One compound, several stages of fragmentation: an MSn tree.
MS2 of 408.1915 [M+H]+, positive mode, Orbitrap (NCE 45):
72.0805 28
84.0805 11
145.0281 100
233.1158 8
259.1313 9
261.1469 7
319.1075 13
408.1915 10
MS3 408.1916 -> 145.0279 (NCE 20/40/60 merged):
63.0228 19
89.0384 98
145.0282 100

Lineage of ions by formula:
C23H26N3O4+ -(C14H21N3O2)-> C9H5O2+
1. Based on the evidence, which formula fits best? C23H25N3O4
2. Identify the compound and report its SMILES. CCN1CCN(c2ccc(C(=O)OC)cc2NC(=O)c2cc3ccccc3o2)CC1
3. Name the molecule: methyl 3-[(1-benzofuran-2-ylcarbonyl)amino]-4-(4-ethylpiperazin-1-yl)benzoate
